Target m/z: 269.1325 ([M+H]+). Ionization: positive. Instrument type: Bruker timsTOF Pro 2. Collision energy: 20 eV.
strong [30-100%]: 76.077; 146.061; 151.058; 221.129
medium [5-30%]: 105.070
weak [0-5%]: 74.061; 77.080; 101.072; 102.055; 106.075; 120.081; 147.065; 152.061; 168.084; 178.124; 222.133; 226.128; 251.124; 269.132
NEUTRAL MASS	268.1245
FORMULA	C13H20N2O2S
FRAGMENTS	221.129 C12H17N2O2+; 151.058 C9H11S+; 76.077 C3H10NO+
SMILES	CSCc1cccc(CNC(=O)N(C)CCO)c1
NAME	3-(2-hydroxyethyl)-3-methyl-1-({3-[(methylsulfanyl)methyl]phenyl}methyl)urea
